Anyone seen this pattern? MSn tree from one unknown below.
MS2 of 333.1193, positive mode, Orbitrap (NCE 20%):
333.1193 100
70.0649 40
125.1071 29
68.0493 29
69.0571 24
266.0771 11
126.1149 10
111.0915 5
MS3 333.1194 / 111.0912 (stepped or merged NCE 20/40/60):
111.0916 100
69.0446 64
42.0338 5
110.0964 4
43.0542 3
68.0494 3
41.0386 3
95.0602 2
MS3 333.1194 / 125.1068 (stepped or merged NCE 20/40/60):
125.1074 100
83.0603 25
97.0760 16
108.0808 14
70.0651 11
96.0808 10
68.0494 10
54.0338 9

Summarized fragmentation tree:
C13H19F2N4O2S+, minus C7H8F2N2O2S gives C6H11N2+
C13H19F2N4O2S+, minus C6H6F2N2O2S gives C7H13N2+
adduct: [M+H]+
formula: C13H18F2N4O2S
smiles: O=S(=O)(c1ccn(C2CC2(F)F)n1)N(C1CC1)C1CCNC1
